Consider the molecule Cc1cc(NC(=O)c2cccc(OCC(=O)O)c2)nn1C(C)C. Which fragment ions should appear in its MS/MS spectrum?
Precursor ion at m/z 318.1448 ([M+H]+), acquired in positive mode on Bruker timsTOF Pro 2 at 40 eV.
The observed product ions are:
# Big peaks [>30%]
258.0879 [C13H12N3O3+]	179.0342 [C9H7O4+]
# Mid-size peaks [5-30%]
199.0747	151.0395 [C8H7O3+]	200.0820 [C11H10N3O+]	171.0797	300.1350 [C16H18N3O3+]
# Small peaks [<5%]
276.0981 [C13H14N3O4+]	121.0290 [C7H5O2+]	124.0510 [C5H6N3O+]	109.0287	93.0338 [C6H5O+]
Collision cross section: 180.1
